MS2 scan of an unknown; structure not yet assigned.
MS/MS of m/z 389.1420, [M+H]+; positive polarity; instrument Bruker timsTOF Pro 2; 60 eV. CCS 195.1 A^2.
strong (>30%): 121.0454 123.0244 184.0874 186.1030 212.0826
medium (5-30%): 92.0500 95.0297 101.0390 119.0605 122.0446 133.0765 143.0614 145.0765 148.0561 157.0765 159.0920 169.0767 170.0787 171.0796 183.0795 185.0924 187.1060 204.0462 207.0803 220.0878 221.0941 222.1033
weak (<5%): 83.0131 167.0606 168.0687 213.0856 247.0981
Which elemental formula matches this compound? C22H17FN4O2
Candidate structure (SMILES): c1cc(-c2nc(CC(=O)Nc3ccccc3Nc3ccncc3)co2)ccc1F
